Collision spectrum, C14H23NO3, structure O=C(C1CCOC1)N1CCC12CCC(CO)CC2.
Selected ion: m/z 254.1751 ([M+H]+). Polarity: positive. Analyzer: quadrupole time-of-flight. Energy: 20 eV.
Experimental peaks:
Peak m/z: 79.056, 93.071, 95.087, 99.045, 100.077, 116.072, 121.102, 128.072, 138.129, 139.113, 156.140, 236.165, 254.176
Relative intensity: 64, 184, 35, 338, 39, 413, 576, 620, 60, 35, 146, 127, 999
